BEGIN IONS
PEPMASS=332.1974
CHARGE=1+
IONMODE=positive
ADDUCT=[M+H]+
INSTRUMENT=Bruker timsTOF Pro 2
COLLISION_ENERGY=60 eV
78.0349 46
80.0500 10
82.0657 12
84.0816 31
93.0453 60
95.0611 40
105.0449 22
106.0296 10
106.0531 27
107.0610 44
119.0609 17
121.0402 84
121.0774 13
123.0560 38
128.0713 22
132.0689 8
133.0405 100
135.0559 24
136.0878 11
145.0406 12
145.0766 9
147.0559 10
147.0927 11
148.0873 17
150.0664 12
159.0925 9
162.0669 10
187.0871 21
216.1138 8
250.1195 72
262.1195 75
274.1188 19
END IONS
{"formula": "C18H25N3O3", "name": "3-methyl-1-[2-(2-methylpiperidin-1-yl)pyridine-4-carbonyl]pyrrolidine-3-carboxylic acid", "smiles": "CC1CCCCN1c1cc(C(=O)N2CCC(C)(C(=O)O)C2)ccn1"}
